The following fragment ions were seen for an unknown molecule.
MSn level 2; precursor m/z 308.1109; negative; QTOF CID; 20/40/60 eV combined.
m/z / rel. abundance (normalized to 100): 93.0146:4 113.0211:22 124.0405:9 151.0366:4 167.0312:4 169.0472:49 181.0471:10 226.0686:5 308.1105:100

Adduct [M-H]- -> M = 308.1109 + 1.0073 = 309.1182 Da
Formula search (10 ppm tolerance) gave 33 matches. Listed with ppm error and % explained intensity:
C11H23N3O3S2 +0.3 ppm, 100%
C9H17F2N7OS -0.5 ppm, 100%
C16H17F2NO3 +1.7 ppm, 100%
C9H14F3N7O2 +6.7 ppm, 100%
C9H20FN7S2 -7.7 ppm, 100%
In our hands C16H17F2NO3 and C11H23N3O3S2 covered the product ions equally; we went with C16H17F2NO3 (+1.7 ppm, RDBE 8).
Interpreting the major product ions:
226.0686 C11H10F2NO2-, loss of C5H6O
181.0471 C10H7F2O-, loss of C6H9NO2
169.0472 C9H7F2O-, loss of C7H9NO2
151.0366 C9H5F2-, loss of C7H11NO3
124.0405 C6H6NO2-, loss of C10H10F2O
113.0211 C6H3F2-, loss of C10H13NO3
93.0146 C6H2F-, loss of C10H14FNO3
Putative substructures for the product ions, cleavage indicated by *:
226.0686 *C(=O)NCC(CO)Cc1ccc(F)c(F)c1
169.0472 *C(CO)Cc1ccc(F)c(F)c1
124.0405 *NC(=O)c1occc1C
113.0211 *c1ccc(F)c(F)c1
Pretty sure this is Cc1ccoc1C(=O)NCC(CO)Cc1ccc(F)c(F)c1 - formula checks out as C16H17F2NO3.
